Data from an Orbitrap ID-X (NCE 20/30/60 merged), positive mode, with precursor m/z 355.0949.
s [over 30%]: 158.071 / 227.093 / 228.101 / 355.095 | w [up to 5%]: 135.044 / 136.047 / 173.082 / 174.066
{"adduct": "[M+H]+", "neutral_mass": "354.0884", "precursor_ion": "C18H16ClN4O2+", "fragments": "227.093 C12H11N4O+", "formula": "C18H15ClN4O2", "rdbe": "13", "groups": "benzene ring; imidazole; aryl chloride", "smiles": "n1cn(C)c2cc(-c3noc(C(C)Oc4cccc(Cl)c4)n3)ccc12", "name": "6-{5-[1-(3-CHLOROPHENOXY)ETHYL]-1,2,4-OXADIAZOL-3-YL}-1-METHYL-1H-1,3-BENZODIAZOLE"}
